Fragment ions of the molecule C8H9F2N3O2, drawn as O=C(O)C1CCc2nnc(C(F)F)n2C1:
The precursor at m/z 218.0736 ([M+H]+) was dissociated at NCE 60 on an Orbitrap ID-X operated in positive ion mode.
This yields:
strong (>30%): 53.0386 80.0494 93.0446 96.0443 152.0618 170.0725 172.0682
medium (5-30%): 66.0463 73.0196 95.0491 97.0448 133.0446
